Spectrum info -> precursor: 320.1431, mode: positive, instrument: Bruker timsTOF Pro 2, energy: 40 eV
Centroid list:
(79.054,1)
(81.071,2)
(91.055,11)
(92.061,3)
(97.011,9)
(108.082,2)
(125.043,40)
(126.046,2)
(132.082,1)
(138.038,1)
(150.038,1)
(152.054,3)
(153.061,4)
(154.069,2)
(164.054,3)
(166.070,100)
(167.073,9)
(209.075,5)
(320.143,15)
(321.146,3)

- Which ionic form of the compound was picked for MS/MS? [M+H]+
- Based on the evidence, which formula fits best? C16H21N3O2S
- Proposed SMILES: Cc1nc2c(s1)CCCC2CNC(=O)C1(C#N)CCOCC1
